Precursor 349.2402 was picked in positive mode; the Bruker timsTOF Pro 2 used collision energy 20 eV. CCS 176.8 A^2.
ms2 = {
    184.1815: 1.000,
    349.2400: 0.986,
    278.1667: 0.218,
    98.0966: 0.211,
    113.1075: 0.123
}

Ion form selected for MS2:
[M+H]+
Which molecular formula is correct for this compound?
C19H29FN4O
Structure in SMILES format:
O=C(NCCc1ccc(F)cc1)N1CCN(CCN2CCCC2)CC1
